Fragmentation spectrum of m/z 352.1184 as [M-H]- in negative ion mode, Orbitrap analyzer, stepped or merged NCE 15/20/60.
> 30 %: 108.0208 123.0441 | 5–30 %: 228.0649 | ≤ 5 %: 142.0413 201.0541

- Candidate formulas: C20H19NO5 (-1.8 ppm), C14H28NO3PS2 (+2.4 ppm), C11H21F2N7S2 (-3.2 ppm), C21H23NS2 (-4.3 ppm); 38 CHNOPSFCl formulas within 5 ppm
- Write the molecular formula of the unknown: C20H19NO5
- Annotation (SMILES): COC(=O)c1ccc(C(=O)NCC#CCOc2ccccc2OC)cc1
